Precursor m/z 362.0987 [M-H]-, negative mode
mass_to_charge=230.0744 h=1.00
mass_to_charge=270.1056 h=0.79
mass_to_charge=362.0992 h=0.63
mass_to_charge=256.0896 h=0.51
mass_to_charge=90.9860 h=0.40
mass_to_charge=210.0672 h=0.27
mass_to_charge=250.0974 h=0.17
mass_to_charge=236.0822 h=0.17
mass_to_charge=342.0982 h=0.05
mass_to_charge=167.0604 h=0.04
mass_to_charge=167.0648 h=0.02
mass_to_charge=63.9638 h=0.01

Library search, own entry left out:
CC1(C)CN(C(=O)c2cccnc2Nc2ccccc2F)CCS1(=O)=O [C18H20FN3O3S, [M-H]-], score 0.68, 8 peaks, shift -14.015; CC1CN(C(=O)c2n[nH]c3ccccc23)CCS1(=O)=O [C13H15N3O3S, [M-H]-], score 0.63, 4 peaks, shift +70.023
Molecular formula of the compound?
C17H18FN3O3S
Label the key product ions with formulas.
270.1056 C15H13FN3O-; 256.0896 C14H11FN3O-; 230.0744 C12H9FN3O-
double_bond_equivalents:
10
Functional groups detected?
amide, sulfone, aniline nitrogen, benzene ring, pyridine, aryl fluoride
Deduced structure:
CC1CN(C(=O)c2cccnc2Nc2ccccc2F)CCS1(=O)=O
Instrument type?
Bruker timsTOF Pro 2
CE:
20 eV
Collision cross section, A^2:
178.7
